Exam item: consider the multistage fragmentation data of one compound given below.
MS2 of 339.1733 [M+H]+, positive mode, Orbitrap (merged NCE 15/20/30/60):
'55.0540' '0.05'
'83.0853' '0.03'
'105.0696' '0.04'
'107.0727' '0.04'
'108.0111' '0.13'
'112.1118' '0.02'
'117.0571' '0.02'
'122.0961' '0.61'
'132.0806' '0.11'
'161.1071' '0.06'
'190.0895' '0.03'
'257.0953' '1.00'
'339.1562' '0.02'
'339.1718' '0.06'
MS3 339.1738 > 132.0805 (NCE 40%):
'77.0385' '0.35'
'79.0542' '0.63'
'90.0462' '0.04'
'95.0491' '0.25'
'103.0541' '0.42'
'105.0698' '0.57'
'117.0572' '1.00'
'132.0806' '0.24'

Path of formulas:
C17H27N2O3S+ -(C8H17NO3S)-> C9H10N+
Formula	C17H26N2O3S
Smiles	Cc1ccc(C)c(NC(=O)CN(C2CCCCC2)S(C)(=O)=O)c1
